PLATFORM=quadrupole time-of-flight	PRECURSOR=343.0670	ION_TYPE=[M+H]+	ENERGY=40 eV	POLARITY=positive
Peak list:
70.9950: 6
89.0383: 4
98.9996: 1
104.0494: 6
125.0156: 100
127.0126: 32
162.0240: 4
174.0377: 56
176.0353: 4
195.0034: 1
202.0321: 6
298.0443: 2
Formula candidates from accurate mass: C18H15ClN2OS (+1.1 ppm), C8H15F4N2O6P (-1.9 ppm), C13H15N2O7P (-5.7 ppm); 119 CHNOPSFCl formulas within 10 ppm
Which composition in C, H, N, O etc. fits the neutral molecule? C18H15ClN2OS
Formula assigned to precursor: C18H16ClN2OS+
Key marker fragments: 125.0156 = chlorobenzyl
Connectivity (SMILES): O=C(Cc1csc(-c2ccccc2)n1)NCc1ccc(Cl)cc1
What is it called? N-[(4-chlorophenyl)methyl]-2-(2-phenyl-1,3-thiazol-4-yl)acetamide
